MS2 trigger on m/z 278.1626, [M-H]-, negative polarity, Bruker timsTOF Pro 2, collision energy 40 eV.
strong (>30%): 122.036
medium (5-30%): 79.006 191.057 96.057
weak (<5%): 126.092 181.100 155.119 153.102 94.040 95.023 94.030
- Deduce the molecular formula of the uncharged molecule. C13H21N5O2
- Identity: 4-[2-(1-methyl-1H-1,2,3-triazol-5-yl)acetyl]-3-(2-methylpropyl)piperazin-2-one
- Annotated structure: CC(C)CC1C(=O)NCCN1C(=O)Cc1cnnn1C
